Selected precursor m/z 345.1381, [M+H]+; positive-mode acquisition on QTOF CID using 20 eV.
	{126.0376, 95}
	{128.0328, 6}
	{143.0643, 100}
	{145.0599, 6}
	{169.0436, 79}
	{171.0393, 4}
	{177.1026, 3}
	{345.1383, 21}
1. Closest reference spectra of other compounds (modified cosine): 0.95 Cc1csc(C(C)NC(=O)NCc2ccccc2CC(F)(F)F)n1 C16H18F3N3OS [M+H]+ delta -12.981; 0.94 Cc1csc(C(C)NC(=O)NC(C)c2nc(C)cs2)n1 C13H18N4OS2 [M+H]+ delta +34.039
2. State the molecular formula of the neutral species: C17H20N4O2S
3. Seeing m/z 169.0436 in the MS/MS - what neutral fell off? C10H12N2O
4. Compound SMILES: Cc1nc(CNC(=O)NCCOc2ccc(CC#N)cc2)sc1C
